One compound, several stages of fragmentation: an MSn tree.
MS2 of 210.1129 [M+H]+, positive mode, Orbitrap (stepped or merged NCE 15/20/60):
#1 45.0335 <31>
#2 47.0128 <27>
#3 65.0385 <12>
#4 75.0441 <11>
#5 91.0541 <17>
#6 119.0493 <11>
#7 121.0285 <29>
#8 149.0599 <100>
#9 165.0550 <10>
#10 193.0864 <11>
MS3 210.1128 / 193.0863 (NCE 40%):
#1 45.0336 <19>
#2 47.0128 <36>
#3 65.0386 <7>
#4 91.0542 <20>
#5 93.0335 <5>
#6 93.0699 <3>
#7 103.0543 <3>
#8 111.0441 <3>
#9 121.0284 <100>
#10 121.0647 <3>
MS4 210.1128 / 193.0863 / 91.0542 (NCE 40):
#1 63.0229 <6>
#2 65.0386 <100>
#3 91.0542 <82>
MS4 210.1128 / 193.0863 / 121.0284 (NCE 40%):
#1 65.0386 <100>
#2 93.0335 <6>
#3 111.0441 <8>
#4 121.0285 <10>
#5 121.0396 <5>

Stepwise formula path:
C11H16NO3+, minus H3N gives C11H13O3+, minus C4H6O3 gives C7H7+
C11H16NO3+, minus H3N gives C11H13O3+, minus C4H8O gives C7H5O2+
1. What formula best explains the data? C11H15NO3
2. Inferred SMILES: CCOCCOc1ccccc1C(N)=O
3. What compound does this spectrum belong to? Etosalamide
